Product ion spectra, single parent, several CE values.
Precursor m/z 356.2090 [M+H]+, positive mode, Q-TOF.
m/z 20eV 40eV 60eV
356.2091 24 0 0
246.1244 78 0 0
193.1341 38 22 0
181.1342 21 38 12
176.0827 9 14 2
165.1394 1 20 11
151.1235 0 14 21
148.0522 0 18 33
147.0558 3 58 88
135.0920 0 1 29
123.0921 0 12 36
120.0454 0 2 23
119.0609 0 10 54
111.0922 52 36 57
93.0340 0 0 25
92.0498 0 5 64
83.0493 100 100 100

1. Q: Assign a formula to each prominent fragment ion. 246.1244 C13H16N3O2+; 193.1341 C11H17N2O+; 181.1342 C10H17N2O+; 176.0827 C9H10N3O+; 165.1394 C10H17N2+; 151.1235 C9H15N2+; 148.0522 C7H6N3O+; 147.0558 C8H7N2O+
2. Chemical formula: C19H25N5O2
3. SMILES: Cc1nn(C)c(C)c1C1OCCC1CNC(=O)c1cncnc1C1CC1
4. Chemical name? 4-cyclopropyl-N-{[(2S,3R)-2-(1,3,5-trimethyl-1H-pyrazol-4-yl)oxolan-3-yl]methyl}pyrimidine-5-carboxamide
